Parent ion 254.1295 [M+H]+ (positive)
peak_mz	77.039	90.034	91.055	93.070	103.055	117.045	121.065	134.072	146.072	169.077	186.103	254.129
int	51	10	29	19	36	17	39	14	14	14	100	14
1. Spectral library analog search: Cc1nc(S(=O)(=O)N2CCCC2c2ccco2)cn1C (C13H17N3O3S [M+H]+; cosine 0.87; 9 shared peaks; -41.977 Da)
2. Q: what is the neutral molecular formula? C15H15N3O
3. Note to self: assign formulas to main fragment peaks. 186.103 C11H12N3+, 121.065 C8H9O+, 103.055 C8H7+, 91.055 C7H7+, 77.039 C6H5+
4. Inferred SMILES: Cc1ccc(C#N)c(N2CCCC2c2ccco2)n1
5. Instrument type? Bruker timsTOF Pro 2
6. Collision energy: 20/40/60 eV combined
7. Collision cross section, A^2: 154.7
